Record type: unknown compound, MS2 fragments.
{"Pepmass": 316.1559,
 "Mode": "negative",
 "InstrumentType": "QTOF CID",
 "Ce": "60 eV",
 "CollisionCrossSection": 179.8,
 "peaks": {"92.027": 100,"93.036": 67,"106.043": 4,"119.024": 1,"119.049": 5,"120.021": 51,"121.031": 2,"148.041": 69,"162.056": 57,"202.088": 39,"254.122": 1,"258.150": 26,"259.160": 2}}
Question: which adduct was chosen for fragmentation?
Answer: [M-H]-
Question: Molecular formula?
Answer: C18H23NO4
Question: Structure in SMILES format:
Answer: C1CCC(CC=CC)CN1C(=O)c1ccc(OCC(=O)O)cc1
